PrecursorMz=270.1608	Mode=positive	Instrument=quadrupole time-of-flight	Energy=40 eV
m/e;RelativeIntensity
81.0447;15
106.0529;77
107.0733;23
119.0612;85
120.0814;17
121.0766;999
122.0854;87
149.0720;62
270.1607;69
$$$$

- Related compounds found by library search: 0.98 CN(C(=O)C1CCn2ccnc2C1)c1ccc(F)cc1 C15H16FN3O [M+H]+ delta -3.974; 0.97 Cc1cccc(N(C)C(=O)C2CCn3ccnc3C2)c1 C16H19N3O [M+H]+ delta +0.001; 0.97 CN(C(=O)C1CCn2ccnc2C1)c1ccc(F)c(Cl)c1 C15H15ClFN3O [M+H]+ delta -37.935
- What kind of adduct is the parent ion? [M+H]+
- Formula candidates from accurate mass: C8H21ClFN7 (+1.6 ppm), C16H19N3O (+2.6 ppm), C12H25ClFNO2 (-8.4 ppm); 12 CHNOPSFCl formulas within 10 ppm
- Provide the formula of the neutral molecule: C16H19N3O
- SMILES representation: Cc1ccc(N(C)C(=O)C2CCn3ccnc3C2)cc1
